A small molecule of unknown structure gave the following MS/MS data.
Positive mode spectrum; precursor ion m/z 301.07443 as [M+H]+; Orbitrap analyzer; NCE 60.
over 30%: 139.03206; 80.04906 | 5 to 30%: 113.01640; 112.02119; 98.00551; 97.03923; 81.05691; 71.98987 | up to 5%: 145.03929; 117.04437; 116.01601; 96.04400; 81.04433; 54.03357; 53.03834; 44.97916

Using [M+H]+, the arithmetic 301.07443 - 1.0073 gives 300.0672 Da for M.
Only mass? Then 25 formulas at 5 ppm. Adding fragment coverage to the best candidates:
C9H13ClN8S -0.3 ppm, 95%
C11H16ClF3N2S -1.1 ppm, 92%
C9H12F4N4OS +1.2 ppm, 97%
C14H12N4O2S -3.1 ppm, 100%
Of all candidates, C14H12N4O2S explains the product ions best (-3.1 ppm, RDBE 11).
Here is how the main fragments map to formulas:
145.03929 C8H5N2O+, loss of C6H8N2OS
139.03206 C6H7N2S+, loss of C8H6N2O2
113.01640 C4H5N2S+, loss of C10H8N2O2
81.04433 C4H5N2+, loss of C10H8N2O2S
71.98987 C2H2NS+, loss of C12H11N3O2
Here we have 2-(2-pyrimidinylsulfanyl)ethyl 3-cyanophenylcarbamate, C14H12N4O2S, whose SMILES is N#Cc1cccc(NC(=O)OCCSc2ncccn2)c1.
